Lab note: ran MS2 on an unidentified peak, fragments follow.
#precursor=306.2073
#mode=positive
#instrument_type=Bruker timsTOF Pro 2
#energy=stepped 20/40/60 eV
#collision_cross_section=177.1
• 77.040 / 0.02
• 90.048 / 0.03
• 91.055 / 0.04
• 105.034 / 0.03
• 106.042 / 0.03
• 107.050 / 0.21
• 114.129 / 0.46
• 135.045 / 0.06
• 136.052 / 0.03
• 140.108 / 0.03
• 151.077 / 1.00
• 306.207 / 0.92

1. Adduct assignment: [M+H]+
2. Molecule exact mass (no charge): 305.1991
3. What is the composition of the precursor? C18H28NO3+
4. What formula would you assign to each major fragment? 151.077 C9H11O2+, 135.045 C8H7O2+, 114.129 C7H16N+, 107.050 C7H7O+, 91.055 C7H7+
5. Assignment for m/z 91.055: C7H7+
6. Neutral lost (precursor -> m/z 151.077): C9H17NO
7. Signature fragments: 107.050 = hydroxybenzyl, 91.055 = benzyl/tropylium, 77.040 = phenyl
8. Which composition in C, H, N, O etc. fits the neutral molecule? C18H27NO3
9. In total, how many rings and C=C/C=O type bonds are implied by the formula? 6
10. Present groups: amide, methoxy, benzene ring, long alkyl chain
11. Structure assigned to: 1-(azocan-1-yl)-3-(3,4-dimethoxyphenyl)propan-1-one
12. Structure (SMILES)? C1CCCCN(C(=O)CCc2ccc(OC)c(OC)c2)CC1
